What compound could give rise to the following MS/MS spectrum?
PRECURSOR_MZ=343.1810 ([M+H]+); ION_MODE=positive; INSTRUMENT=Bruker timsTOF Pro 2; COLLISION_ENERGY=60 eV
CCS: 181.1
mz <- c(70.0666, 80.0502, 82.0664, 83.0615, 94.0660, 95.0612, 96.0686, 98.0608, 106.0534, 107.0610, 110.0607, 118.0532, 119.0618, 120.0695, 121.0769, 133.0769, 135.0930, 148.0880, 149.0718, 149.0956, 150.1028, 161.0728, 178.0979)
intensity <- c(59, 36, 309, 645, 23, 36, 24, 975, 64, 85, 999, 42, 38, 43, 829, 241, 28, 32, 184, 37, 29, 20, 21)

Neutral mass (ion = [M+H]+): 343.1810 - 1.0073 = 342.1737 Da.
Elemental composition C15H26N4O3S (+3.4 ppm, RDBE 5), picked from 43 formulas within 10 ppm.
Working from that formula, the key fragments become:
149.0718 C8H9N2O+, loss of C7H18N2O2S
133.0769 C8H9N2+, loss of C7H18N2O3S
121.0769 C7H9N2+, loss of C8H18N2O3S
110.0607 C6H8NO+, loss of C9H19N3O2S
98.0608 C5H8NO+, loss of C10H19N3O2S
83.0615 C4H7N2+, loss of C11H20N2O3S
82.0664 C5H8N+, loss of C10H19N3O3S
Confirmed: CN1C(=O)CC(CNS(=O)(=O)CC(C)(C)C)C1c1nccn1C (C15H26N4O3S).
